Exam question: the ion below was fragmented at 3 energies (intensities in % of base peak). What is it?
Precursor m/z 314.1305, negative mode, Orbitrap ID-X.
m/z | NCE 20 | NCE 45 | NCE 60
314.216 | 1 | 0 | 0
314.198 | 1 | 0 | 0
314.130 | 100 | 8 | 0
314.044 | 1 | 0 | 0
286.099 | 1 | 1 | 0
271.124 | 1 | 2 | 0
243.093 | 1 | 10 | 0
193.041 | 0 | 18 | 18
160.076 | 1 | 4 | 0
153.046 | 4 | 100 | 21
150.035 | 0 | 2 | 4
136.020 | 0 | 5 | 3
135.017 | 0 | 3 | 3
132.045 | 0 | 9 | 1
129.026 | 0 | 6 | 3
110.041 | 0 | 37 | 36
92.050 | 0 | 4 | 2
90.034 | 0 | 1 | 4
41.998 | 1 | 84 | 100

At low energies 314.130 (C17H17FN3O2-) dominates the spectrum; 41.998 (CNO-) does so at high energies.
1. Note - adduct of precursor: [M-H]-
2. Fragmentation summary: 110.041 C6H5FN-; 41.998 CNO-
3. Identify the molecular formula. C17H18FN3O2
4. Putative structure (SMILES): c1ccccc1N(CC)CC(=O)Nc1ccc(F)c(C(N)=O)c1
